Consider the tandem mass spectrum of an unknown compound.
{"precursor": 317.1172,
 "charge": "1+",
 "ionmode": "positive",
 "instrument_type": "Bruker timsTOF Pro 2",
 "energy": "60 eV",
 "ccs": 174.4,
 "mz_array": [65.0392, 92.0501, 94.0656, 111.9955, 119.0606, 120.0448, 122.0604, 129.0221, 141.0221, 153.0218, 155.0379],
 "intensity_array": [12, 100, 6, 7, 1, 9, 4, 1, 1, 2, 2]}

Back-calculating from [M+H]+, 317.1172 - 1.0073 yields a neutral mass of 316.1099 Da.
Within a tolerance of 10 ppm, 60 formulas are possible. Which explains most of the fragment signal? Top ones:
C11H14F2N6O3 +1.2 ppm, 100%
C13H20N2O5S +2.0 ppm, 100%
C16H17ClN4O +2.6 ppm, 100%
Same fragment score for C16H17ClN4O and C11H14F2N6O3; reported formula C16H17ClN4O (error +2.6 ppm, RDBE 10).
Interpretation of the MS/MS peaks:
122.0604 C7H8NO+, loss of C9H10ClN3
120.0448 C7H6NO+, loss of C9H12ClN3
111.9955 C5H3ClN+, loss of C11H15N3O
94.0656 C6H8N+, loss of C10H10ClN3O
92.0501 C6H6N+, loss of C10H12ClN3O
Rough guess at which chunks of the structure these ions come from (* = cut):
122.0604 *C(=O)c1cncc(C)c1
120.0448 *C(=O)c1cncc(C)c1
111.9955 *c1ccc(Cl)cn1
94.0656 *c1cncc(C)c1
This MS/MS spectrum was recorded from Cc1cncc(C(=O)N2CCN(c3ccc(Cl)cn3)CC2)c1, which has the formula C16H17ClN4O.
